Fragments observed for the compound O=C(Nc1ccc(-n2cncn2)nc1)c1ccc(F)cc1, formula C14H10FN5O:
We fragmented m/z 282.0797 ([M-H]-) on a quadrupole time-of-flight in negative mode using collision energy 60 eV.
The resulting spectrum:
{<65.0145, 10> <65.9985, 7> <68.0258, 22>(C2H2N3-) <89.0146, 21>(C5HN2-) <91.0311, 16> <92.0257, 10> <95.0304, 66>(C6H4F-) <116.0260, 61> <117.0086, 11>(C6HN2O-) <118.0400, 6> <119.0259, 41>(C6H3N2O-) <134.0355, 8> <144.0203, 100> <159.0327, 52> <185.0508, 10>(C11H6FN2-) <210.0462, 17>}
CCS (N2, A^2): 161.5
